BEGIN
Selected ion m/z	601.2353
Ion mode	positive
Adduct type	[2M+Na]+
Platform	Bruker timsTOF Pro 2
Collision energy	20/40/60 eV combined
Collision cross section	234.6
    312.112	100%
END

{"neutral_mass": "289.1227", "formula": "C15H16FN3O2", "precursor_ion": "C30H32F2N6NaO4+", "fragments": "312.112 C15H16FN3NaO2+"}
